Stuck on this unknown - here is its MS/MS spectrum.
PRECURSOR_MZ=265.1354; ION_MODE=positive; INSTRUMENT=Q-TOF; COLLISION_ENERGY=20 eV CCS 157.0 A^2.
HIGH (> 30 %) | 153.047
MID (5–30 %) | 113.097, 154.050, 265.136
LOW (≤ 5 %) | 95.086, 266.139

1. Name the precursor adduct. [M+H]+
2. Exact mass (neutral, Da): 264.1274
3. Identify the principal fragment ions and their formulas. 153.047 C7H6FN2O+, 113.097 C7H13O+
4. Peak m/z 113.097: C7H13O+
5. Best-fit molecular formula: C14H17FN2O2
6. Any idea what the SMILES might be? CCCC1(Nc2nc3c(F)cccc3o2)CCOC1
